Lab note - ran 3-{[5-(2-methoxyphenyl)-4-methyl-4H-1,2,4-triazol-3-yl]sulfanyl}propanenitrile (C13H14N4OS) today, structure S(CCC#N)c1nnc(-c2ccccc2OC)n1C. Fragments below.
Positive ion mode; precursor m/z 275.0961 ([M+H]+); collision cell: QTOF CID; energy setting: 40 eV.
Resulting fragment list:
strong (> 30 %) | 222.0705 [C10H12N3OS+]	207.0468 [C9H9N3OS+]	206.0390 [C9H8N3OS+]	190.0443 [C9H8N3S+]	134.0603
medium (5–30 %) | 209.0422	208.0451	192.0397	163.0875	151.0100	134.0476	133.0529	120.0446	104.0498	89.0172
weak (≤ 5 %) | 122.0602
CCS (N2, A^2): 158.6
